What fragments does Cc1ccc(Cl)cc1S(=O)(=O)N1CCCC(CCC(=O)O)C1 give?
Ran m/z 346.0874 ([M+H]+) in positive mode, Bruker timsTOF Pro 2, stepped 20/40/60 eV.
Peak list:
- 30-100%: 328.0782 / 284.0510 / 125.0157
- 5-30%: 188.9779 / 98.9994 / 89.0388
- 0-5%: 153.0229 / 111.1040
CCS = 169.3
